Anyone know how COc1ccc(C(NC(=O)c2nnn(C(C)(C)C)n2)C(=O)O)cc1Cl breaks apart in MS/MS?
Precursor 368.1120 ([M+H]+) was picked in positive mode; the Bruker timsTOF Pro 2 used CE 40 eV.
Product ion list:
ProductMz Height annotation
171.022 100 C8H8ClO2+
199.015 99 C9H8ClO3+
164.048 47
108.058 20
143.027 19 C7H8ClO+
170.039 14
128.002 9
202.064 5
92.059 4
181.032 3
86.097 3
143.023 3
130.110 2
195.030 2
